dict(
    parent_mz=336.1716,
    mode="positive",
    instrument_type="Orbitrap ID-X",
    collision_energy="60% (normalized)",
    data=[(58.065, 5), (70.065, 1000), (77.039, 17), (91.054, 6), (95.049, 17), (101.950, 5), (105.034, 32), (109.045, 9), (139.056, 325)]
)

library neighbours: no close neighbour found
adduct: [M+H]+
candidate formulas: C14H27Cl2N5 (-0.1 ppm), C17H22FN3O3 (-0.6 ppm), C9H24ClF2N7O2 (-1.4 ppm), C12H23ClFN7O (+2.0 ppm), C12H26ClN7S (-4.7 ppm); 21 CHNOPSFCl formulas within 5 ppm
formula: C17H22FN3O3
precursor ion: C17H23FN3O3+
fragments: 139.056 C8H8FO+; 105.034 C7H5O+; 70.065 C4H8N+
rdbe: 8
groups: amide, methoxy, urea, benzene ring, pyrrolidine, aryl fluoride
smiles: COc1ccc(CNC(=O)N2CCCC2C(=O)NC2CC2)cc1F
